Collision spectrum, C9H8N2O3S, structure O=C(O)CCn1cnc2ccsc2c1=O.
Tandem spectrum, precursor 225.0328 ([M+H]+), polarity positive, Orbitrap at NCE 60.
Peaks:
```text
45.0333=3% C2H5O+
55.0176=3% C3H3O+
70.9947=6%
73.0281=6% C3H5O2+
98.0057=21%
110.0057=13%
126.0006=45%
135.0010=6% C6H3N2S+
135.9851=21% C6H2NOS+
137.0117=2%
153.0116=100% C6H5N2OS+
```
